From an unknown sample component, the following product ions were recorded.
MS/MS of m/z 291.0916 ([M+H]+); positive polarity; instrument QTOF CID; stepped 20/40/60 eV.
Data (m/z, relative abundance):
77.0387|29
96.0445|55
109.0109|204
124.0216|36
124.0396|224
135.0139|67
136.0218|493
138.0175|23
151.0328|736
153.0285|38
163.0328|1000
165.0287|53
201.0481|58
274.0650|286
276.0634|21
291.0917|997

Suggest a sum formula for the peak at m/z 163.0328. C8H7N2S+. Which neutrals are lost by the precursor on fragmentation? H3N (ammonia) to 274.0650. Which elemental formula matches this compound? C13H14N4O2S. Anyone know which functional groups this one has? amide, aniline nitrogen, benzene ring, pyrrolidine, thiazole. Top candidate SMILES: NC(=O)C1CN(c2nc3ccccc3s2)CC1C(N)=O. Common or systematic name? 1-(1,3-benzothiazol-2-yl)pyrrolidine-3,4-dicarboxamide.
